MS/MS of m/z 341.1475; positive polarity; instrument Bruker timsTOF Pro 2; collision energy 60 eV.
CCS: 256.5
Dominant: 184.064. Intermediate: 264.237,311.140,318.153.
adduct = [M+Na]+
neutral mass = 318.1580
formula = C17H22N2O4
fragments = 184.064 C11H8N2O+
groups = ester, amide, alcohol, methoxy, benzene ring, indole
smiles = CCC(O)CC(=O)NC(Cc1c[nH]c2ccccc12)C(=O)OC
